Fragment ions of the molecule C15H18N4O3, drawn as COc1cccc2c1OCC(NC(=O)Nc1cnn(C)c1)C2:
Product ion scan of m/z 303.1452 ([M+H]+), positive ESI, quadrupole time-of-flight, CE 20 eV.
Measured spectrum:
"103.055","3" = C8H7+; "124.052","17" = C5H6N3O+; "131.050","6" = C9H7O+; "135.082","6" = C9H11O+; "137.061","21" = C8H9O2+; "163.077","69" = C10H11O2+; "180.104","35" = C10H14NO2+; "303.146","100" = C15H19N4O3+
CCS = 174.5
